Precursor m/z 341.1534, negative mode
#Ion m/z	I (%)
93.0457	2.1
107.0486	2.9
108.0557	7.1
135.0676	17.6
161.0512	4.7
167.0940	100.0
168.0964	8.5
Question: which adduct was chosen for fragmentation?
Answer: [M-H]-
Question: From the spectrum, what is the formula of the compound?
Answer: C17H19FN6O
Question: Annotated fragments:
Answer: 167.0940 C7H11N4O-, 161.0512 C9H6FN2-, 135.0676 C6H7N4-, 108.0557 C5H6N3-
Question: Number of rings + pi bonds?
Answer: 11
Question: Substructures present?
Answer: methoxy, tertiary amine, benzene ring, pyrrolidine, pyrazole, aryl fluoride
Question: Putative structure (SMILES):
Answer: COC1CN(Cc2c[nH]nc2-c2ccc(F)cc2)CC1c1c[nH]nn1
Question: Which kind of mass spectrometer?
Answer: Bruker timsTOF Pro 2
Question: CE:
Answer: 40 eV
Question: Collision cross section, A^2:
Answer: 181.6
